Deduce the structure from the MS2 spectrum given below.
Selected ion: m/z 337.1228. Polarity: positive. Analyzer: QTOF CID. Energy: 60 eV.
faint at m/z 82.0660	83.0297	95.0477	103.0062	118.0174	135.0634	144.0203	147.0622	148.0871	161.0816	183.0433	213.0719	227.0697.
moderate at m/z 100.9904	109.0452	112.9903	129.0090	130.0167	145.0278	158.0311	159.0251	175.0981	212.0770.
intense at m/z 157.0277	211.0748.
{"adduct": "[M+H]+", "formula": "C16H18ClFN4O", "name": "[1-(6-amino-5-chloropyrimidin-4-yl)-3-[(4-fluorophenyl)methyl]pyrrolidin-3-yl]methanol", "smiles": "C1CC(CO)(Cc2ccc(F)cc2)CN1c1ncnc(N)c1Cl"}
